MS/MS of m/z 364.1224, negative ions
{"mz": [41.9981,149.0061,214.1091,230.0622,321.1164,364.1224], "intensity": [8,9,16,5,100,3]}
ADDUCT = [M-H]-
FORMULA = C19H19N5OS
NEUTRAL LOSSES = CHNO (isocyanic acid) to 321.1164
DIAGNOSTIC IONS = 41.9981 = cyanate
GROUPS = amide, nitrile, thioether, benzene ring, pyridine
SMILES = CCc1c(C#N)c(SC(C(N)=O)c2ccccc2)nc(N(C)C)c1C#N
INSTRUMENT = Orbitrap ID-X
COLLISION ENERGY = NCE 20%
